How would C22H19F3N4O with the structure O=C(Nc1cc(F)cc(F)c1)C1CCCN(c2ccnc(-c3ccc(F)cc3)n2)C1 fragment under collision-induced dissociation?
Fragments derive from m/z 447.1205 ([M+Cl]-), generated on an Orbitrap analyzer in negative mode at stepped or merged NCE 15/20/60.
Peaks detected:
128.031,100 C6H4F2N- | 187.067,3 C11H8FN2- | 188.062,3 C10H7FN3- | 214.078,61 C12H9FN3- | 411.144,75 C22H18F3N4O- | 447.121,4
